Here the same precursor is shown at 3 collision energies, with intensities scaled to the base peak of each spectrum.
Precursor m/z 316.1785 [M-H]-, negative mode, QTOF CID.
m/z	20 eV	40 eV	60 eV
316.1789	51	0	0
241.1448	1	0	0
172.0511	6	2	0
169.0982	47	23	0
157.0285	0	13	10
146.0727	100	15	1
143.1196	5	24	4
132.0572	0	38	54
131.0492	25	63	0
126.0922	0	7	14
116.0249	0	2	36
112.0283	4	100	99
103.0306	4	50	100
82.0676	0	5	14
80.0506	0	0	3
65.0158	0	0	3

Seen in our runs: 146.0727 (C8H8N3-) tops the low-energy scan, 103.0306 (C6H3N2-) tops the high-energy scan.
1. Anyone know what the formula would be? C16H23N5O2
2. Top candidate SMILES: CNC(=O)C(CC(C)C)NC(=O)CN(C)c1ccc(C#N)cn1
